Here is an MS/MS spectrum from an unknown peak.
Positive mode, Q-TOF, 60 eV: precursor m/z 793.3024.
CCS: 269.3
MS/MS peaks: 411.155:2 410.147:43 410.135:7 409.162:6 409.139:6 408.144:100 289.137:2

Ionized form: [2M+Na]+. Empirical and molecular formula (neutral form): C21H24ClN3O2. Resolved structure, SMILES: c1cc(C)c(C(=O)N2CCN(C(=O)N(C)Cc3ccccc3)CC2)cc1Cl.
